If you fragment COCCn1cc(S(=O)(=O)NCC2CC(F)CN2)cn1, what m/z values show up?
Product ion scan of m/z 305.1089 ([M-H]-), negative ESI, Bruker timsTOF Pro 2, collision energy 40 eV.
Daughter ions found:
m/z (Th)  I  label
66.0354  3.0  C4H4N-
77.9655  6.8  NO2S-
91.9803  4.4  CH2NO2S-
93.0457  27.7  C5H5N2-
125.0720  100.0  C6H9N2O-
189.0337  43.4  C6H9N2O3S-
204.0437  4.2  C6H10N3O3S-
285.1001  2.5  C11H17N4O3S-
